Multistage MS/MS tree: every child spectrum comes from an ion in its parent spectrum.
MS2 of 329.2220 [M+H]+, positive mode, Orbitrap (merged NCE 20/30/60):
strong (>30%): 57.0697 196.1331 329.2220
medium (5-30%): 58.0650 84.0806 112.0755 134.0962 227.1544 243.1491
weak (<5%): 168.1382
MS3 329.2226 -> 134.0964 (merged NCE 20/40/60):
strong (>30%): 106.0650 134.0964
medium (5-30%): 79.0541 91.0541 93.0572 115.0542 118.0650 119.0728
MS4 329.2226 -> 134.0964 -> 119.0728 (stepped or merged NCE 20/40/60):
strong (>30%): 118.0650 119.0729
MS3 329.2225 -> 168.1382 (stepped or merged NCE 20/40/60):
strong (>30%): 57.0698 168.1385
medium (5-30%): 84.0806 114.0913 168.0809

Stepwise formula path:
C20H29N2O2+ -(C11H17NO2)-> C9H12N+ -(CH3)-> C8H9N+
C20H29N2O2+ -(C10H11NO)-> C10H18NO+
{"formula": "C20H28N2O2", "smiles": "CC1Cc2ccccc2N1C(=O)C1CCN(C(=O)C(C)(C)C)CC1"}
